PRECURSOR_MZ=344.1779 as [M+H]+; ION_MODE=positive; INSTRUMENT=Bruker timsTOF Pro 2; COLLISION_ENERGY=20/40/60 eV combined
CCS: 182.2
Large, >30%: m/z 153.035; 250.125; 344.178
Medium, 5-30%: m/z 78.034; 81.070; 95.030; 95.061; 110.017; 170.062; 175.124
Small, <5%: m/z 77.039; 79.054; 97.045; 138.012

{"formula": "C19H22FN3O2", "smiles": "C1CC(Nc2ccccn2)CCC1NC(=O)c1cc(F)ccc1OC"}
